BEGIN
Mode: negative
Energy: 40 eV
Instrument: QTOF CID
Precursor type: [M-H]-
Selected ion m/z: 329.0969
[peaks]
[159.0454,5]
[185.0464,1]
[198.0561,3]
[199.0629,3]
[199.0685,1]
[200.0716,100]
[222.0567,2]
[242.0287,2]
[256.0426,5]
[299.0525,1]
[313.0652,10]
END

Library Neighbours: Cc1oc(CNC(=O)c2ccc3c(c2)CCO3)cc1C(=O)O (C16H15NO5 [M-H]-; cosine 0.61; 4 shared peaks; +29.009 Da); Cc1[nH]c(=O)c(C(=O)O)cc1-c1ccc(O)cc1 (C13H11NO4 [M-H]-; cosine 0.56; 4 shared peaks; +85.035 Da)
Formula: C17H18N2O3S
Fragments: 313.0652 C16H13N2O3S-, 256.0426 C14H10NO2S-, 159.0454 C10H7O2-
Rdbe: 10
Smiles: C=CCc1cc(C=Cc2ncc(C(=O)NC)s2)cc(OC)c1O
